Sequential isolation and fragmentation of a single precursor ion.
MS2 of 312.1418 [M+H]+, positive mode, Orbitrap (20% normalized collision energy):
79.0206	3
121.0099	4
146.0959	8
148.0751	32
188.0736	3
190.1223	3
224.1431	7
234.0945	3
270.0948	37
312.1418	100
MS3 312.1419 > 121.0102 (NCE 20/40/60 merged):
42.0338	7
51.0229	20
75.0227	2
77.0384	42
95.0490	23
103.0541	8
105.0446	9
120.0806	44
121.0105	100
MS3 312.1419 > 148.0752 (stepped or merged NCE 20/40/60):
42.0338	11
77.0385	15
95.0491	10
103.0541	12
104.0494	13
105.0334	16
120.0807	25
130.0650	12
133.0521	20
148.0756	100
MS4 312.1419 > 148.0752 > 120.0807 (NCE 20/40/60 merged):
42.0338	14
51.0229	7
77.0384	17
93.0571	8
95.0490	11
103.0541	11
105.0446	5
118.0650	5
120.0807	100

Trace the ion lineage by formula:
C19H22NOS+ -(C12H17NO)-> C7H5S+
C19H22NOS+ -(C10H12S)-> C9H10NO+ -(CO)-> C8H10N+
FORMULA: C19H21NOS
SMILES: CC1SC(c2ccccc2)N(c2ccc(C(C)C)cc2)C1=O
